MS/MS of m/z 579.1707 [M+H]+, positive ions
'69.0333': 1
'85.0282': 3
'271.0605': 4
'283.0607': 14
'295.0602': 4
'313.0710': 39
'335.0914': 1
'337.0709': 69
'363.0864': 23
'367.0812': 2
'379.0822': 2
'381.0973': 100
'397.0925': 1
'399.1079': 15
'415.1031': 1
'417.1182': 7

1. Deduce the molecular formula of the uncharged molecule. C27H30O14
2. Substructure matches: phenol; alcohol; glycoside; benzene ring
3. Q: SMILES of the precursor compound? CC1OC(Oc2cc(O)c3c(=O)cc(-c4ccc(O)cc4)oc3c2C2OC(CO)C(O)C(O)C2O)C(O)C(O)C1O
4. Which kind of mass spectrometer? Orbitrap ID-X
5. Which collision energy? 30% (normalized)
